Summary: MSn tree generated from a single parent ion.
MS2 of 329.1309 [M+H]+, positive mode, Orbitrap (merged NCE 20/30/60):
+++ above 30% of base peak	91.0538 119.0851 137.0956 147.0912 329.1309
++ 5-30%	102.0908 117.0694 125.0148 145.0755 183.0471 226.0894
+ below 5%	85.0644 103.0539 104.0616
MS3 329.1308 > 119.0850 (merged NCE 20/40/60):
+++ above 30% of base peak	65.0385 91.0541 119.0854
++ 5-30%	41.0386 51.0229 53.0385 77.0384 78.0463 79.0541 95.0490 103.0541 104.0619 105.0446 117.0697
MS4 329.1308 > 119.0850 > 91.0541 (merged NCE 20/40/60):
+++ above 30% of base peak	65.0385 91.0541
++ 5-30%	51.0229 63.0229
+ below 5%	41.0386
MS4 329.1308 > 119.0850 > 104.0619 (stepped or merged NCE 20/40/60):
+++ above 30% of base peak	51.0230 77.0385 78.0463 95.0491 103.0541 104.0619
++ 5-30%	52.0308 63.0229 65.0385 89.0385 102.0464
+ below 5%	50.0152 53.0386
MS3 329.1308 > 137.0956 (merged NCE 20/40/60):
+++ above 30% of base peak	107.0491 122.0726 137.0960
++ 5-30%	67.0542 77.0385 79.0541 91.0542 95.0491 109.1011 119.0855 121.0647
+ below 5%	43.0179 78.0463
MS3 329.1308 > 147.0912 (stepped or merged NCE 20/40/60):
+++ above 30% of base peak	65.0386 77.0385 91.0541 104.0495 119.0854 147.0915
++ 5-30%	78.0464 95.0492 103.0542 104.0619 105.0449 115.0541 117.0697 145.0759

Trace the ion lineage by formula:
C18H21N2O2S+ -(C9H10N2O2S)-> C9H11+ -(C2H4)-> C7H7+
C18H21N2O2S+ -(C9H10N2O2S)-> C9H11+ -(CH3)-> C8H8+
C18H21N2O2S+ -(C9H10O2S)-> C9H11N2+
What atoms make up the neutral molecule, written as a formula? C18H20N2O2S
Compound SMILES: N1=C(c2ccccc2)N(S(=O)(=O)c2c(C)cc(C)cc2C)CC1
